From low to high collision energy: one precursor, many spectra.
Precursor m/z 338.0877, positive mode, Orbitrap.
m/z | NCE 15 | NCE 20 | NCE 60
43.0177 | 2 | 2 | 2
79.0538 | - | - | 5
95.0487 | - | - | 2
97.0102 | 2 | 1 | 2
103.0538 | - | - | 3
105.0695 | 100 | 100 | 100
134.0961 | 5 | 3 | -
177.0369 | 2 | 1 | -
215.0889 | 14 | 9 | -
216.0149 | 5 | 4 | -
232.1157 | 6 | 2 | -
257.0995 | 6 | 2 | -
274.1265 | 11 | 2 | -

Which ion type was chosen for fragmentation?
[M+H]+
MS2 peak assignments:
105.0695 C8H9+
Candidate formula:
C16H19NO3S2
Predicted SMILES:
c1(C)cccc(CS(=O)(=O)NCCc2ccc(C(C)=O)s2)c1
